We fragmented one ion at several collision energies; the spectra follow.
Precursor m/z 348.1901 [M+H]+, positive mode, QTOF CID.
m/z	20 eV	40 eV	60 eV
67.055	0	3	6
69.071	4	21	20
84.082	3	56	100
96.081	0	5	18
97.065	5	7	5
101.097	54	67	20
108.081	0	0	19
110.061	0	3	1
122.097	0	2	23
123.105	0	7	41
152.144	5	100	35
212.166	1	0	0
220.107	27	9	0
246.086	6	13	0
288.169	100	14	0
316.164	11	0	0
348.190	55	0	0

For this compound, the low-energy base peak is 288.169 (C14H21F3N3+) and the high-energy base peak is 84.082 (C5H10N+).
Give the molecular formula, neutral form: C16H24F3N3O2. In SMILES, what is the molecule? C1CCN(C(=O)C(OC)C(C)CC)CC1n1ccc(C(F)(F)F)n1. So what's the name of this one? 2-methoxy-3-methyl-1-{3-[3-(trifluoromethyl)-1H-pyrazol-1-yl]piperidin-1-yl}pentan-1-one.
